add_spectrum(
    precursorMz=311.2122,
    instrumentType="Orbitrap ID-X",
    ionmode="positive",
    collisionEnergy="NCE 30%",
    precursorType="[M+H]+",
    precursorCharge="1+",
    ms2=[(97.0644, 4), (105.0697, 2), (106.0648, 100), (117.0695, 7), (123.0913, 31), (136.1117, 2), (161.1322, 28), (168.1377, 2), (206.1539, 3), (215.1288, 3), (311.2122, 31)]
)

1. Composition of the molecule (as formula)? C20H26N2O
2. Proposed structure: CC(C)Cc1ccc(C(C)C(=O)NCCc2ccccn2)cc1
3. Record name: 2-[4-(2-methylpropyl)phenyl]-N-[2-(pyridin-2-yl)ethyl]propanamide
